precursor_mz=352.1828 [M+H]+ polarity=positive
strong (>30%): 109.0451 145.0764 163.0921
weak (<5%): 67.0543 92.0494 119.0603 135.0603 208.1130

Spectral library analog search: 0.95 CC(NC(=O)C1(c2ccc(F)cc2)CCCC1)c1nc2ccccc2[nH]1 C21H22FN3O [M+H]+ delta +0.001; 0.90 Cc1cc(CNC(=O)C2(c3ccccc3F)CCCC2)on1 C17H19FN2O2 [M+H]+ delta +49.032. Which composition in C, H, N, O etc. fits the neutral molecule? C21H22FN3O. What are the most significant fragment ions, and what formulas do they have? 163.0921 C11H12F+, 145.0764 C9H9N2+, 109.0451 C7H6F+. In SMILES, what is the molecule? CC(NC(=O)C1(c2ccccc2F)CCCC1)c1nc2ccccc2[nH]1. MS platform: Bruker timsTOF Pro 2. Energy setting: 40 eV. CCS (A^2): 183.6.
